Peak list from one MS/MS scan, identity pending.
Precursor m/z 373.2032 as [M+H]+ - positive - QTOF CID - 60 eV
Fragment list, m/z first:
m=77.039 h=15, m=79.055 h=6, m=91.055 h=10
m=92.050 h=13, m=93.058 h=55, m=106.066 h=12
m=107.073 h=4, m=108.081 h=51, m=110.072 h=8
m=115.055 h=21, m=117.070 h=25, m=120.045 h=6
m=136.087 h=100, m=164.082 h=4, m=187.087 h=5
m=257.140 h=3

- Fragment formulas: 136.087 C7H10N3+, 117.070 C9H9+, 93.058 C6H7N+
- What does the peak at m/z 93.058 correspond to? C6H7N+
- Seeing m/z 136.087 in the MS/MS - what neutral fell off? C16H15NO
- Motif-indicating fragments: 91.055 = benzyl/tropylium; 77.039 = phenyl
- Which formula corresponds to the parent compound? C23H24N4O
- What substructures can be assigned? amide; benzene ring
- SMILES: n1(C)nnc2c1CC(C(=O)N(c1ccccc1)C1Cc3ccccc3C1)CC2
